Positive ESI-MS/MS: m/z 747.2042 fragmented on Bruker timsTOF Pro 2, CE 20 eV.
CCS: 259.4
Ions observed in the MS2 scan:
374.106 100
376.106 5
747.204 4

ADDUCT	[2M+H]+
NEUTRAL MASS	373.0984
FORMULA	C19H19NO5S
FRAGMENTS	374.106 C19H20NO5S+
